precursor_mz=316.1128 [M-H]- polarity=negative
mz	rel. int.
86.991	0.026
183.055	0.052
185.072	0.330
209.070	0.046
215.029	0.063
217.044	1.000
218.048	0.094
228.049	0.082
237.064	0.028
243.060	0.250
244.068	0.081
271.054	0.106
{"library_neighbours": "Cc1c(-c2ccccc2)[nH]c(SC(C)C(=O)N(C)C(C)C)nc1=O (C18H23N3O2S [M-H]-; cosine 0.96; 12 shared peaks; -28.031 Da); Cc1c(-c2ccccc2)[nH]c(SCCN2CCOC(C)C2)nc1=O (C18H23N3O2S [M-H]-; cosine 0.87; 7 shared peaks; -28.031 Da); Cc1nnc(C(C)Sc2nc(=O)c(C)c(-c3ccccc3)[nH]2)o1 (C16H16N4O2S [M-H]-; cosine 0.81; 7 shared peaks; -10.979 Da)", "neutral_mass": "317.1198", "formula": "C16H19N3O2S", "rdbe": "9", "smiles": "Cc1c(-c2ccccc2)[nH]c(SC(C)C(=O)N(C)C)nc1=O", "name": "N,N-dimethyl-2-[(5-methyl-4-oxo-6-phenyl-1,4-dihydropyrimidin-2-yl)sulfanyl]propanamide", "instrument": "Bruker timsTOF Pro 2", "collision_energy": "40 eV", "ccs": "182.4"}
